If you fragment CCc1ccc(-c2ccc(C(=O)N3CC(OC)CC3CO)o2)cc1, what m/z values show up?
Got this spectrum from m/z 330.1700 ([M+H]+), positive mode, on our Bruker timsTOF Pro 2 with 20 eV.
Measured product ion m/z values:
<5%: 312.161 [C19H22NO3+]	298.145 [C18H20NO3+]	82.066 [C5H8N+]
5-30%: 114.092 [C6H12NO+]
>30%: 330.170 [C19H24NO4+]	199.076 [C13H11O2+]
CCS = 182.8
